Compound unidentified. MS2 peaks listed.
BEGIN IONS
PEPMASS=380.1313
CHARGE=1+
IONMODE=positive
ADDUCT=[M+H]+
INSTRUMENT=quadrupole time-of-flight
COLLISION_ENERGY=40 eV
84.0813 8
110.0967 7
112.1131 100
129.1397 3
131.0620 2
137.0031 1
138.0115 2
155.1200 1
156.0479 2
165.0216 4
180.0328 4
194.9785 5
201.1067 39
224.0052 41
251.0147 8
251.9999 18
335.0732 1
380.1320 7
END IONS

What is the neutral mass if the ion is [M+H]+? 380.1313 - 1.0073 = 379.1240 Da.
Mass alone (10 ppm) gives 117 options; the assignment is C17H22ClN5OS, error +1.8 ppm, RDBE 9.
Reading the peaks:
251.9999 C10H7ClN3OS+, loss of C7H16N2
251.0147 C10H8ClN4S+, loss of C7H15NO
224.0052 C9H7ClN3S+, loss of C8H16N2O
201.1067 C9H17N2OS+, loss of C8H6ClN3
194.9785 C8H4ClN2S+, loss of C9H19N3O
180.0328 C8H7ClN3+, loss of C9H16N2OS
112.1131 C7H14N+, loss of C10H9ClN4OS
110.0967 C7H12N+, loss of C10H11ClN4OS
84.0813 C5H10N+, loss of C12H13ClN4OS; tetrahydropyridinium (piperidine type)
Suggested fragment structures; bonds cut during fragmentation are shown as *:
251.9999 *C(=O)CSc1nnc(-c2ccc(Cl)cc2)[nH]1
224.0052 *CSc1nnc(-c2ccc(Cl)cc2)[nH]1
201.1067 *SCC(=O)NC1CCN(CC)CC1
180.0328 *c1nnc(-c2ccc(Cl)cc2)[nH]1
Result: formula C17H22ClN5OS, SMILES CCN1CCC(NC(=O)CSc2nnc(-c3ccc(Cl)cc3)[nH]2)CC1
